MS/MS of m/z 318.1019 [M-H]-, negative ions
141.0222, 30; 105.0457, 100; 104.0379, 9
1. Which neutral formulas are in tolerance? C16H18ClN3O2 (+1.3 ppm), C10H18F4N3O2P (+6.0 ppm), C12H22N3O3PS (-8.7 ppm), C19H14FN3O (-9.1 ppm); 55 CHNOPSFCl formulas within 10 ppm
2. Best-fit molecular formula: C16H18ClN3O2
3. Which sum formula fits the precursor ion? C16H17ClN3O2-
4. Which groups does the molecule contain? alcohol, urea, benzene ring, pyridine, aryl chloride
5. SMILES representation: Cc1nccc(NC(=O)NC(CO)Cc2ccccc2)c1Cl
6. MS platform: Bruker timsTOF Pro 2
7. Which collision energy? 60 eV
8. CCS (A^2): 187.4
